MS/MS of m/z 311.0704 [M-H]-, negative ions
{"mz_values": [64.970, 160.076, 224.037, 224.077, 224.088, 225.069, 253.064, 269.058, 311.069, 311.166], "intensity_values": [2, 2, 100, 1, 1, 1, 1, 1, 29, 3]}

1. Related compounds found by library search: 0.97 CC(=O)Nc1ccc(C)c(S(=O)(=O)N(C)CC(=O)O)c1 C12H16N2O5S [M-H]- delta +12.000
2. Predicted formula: C13H16N2O5S
3. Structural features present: carboxylic acid, amide, sulfonamide, benzene ring
4. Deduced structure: CC(=O)N1CCc2ccc(S(=O)(=O)N(C)CC(=O)O)cc21
5. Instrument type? Orbitrap ID-X
6. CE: NCE 20%
